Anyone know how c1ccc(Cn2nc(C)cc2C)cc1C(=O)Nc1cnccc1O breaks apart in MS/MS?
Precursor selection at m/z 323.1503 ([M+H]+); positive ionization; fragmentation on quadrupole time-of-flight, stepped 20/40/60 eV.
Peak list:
323.151 436 C18H19N4O2+
305.141 294 C18H17N4O+
227.082 153 C13H11N2O2+
213.103 999 C13H13N2O+
210.079 73 C13H10N2O+
185.108 270 C12H13N2+
185.072 34 C11H9N2O+
184.100 28 C12H12N2+
183.092 23 C12H11N2+
170.085 70 C11H10N2+
169.078 41 C11H9N2+
144.082 64
143.074 47
137.035 29 C6H5N2O2+
118.042 52
115.055 24
109.077 87 C6H9N2+
90.047 77 C7H6+
89.040 138 C7H5+
